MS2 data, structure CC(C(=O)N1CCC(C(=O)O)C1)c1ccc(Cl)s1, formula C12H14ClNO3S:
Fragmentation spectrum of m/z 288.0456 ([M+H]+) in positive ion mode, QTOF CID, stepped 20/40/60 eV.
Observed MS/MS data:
**High (over 30%)** 110.0186 116.0710 144.9877 288.0462
**Mid (5 to 30%)** 70.0654 98.0603 109.0110
CCS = 160.7
